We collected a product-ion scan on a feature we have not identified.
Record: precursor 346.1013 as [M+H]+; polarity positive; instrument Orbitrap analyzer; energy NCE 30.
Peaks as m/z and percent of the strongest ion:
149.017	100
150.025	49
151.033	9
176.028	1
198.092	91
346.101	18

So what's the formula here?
C20H15N3OS
Predicted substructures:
benzene ring, thiazole
Resolved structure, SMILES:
C(=NNc1nc2ccccc2s1)c1cccc(Oc2ccccc2)c1
